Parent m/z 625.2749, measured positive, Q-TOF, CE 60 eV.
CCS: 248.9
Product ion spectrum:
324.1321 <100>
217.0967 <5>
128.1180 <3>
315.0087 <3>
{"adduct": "[2M+Na]+", "formula": "C16H19N3O3", "fragments": "324.1321 C16H19N3NaO3+, 217.0967 C12H13N2O2+", "smiles": "Cc1ccoc1C(=O)Nc1ccc(CN2CCOCC2)cn1"}
